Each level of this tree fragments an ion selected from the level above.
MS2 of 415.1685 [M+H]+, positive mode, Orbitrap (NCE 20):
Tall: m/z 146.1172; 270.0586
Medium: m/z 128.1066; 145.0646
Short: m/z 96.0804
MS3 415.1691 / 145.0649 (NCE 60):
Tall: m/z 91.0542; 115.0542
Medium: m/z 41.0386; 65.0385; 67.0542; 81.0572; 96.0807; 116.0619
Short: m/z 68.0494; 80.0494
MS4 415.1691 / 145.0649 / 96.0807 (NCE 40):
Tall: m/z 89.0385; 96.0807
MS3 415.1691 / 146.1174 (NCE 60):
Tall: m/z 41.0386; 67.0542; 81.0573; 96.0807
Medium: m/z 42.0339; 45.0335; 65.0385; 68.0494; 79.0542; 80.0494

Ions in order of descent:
C22H27N2O4S+, minus C12H18N2O3S gives C10H9O+
C22H27N2O4S+, minus C15H11NO2S gives C7H16NO2+
{"formula": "C22H26N2O4S", "smiles": "COCC1(O)CCN(C(=O)c2ccsc2NC(=O)c2ccc3c(c2)CCC3)CC1"}
